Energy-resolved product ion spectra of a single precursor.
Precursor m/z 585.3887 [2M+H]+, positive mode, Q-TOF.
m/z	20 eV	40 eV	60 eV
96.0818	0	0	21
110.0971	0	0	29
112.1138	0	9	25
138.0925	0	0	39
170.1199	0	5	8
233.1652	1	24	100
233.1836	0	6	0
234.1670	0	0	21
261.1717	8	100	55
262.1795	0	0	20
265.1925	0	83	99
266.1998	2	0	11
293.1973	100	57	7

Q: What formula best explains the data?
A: C15H24N4O2
Q: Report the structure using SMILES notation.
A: COC1(C)CCCN(C(=O)C2CCc3[nH]nnc3C2)CC1
